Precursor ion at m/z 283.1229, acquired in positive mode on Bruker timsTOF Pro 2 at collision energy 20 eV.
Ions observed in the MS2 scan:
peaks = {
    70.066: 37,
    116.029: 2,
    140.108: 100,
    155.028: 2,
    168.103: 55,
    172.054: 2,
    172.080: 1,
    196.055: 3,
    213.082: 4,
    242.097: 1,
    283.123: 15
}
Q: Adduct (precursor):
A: [M+H]+
Q: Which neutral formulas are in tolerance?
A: C12H18N4O2S (+2.0 ppm), C10H23N2O3PS (-3.8 ppm), C9H17ClF2N6 (-5.3 ppm); 25 CHNOPSFCl formulas within 10 ppm
Q: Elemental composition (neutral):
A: C12H18N4O2S
Q: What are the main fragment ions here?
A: 213.082 C8H13N4OS+; 168.103 C9H14NO2+; 140.108 C8H14NO+; 70.066 C4H8N+
Q: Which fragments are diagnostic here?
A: 70.066 = pyrrolinium (proline/pyrrolidine immonium)
Q: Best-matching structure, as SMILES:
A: CCCC(=O)N1CCCC1C(=O)Nc1nc(C)ns1
